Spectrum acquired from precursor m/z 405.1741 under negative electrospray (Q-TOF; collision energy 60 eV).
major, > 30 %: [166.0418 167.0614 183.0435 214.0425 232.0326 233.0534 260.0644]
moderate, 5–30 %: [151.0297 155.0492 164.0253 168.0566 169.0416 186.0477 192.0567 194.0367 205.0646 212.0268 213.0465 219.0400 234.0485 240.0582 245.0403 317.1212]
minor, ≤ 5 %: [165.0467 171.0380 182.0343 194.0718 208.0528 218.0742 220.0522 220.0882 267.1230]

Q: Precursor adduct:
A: [M-H]-
Q: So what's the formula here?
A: C20H24F2N4O3
Q: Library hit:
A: 6-(difluoromethoxy)-4-{[1-(2-hydroxy-3-methoxypropyl)piperidin-4-yl]amino}quinoline-3-carbonitrile
Q: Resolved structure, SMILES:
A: c1c(OC(F)F)ccc2ncc(C#N)c(NC3CCN(CC(O)COC)CC3)c12
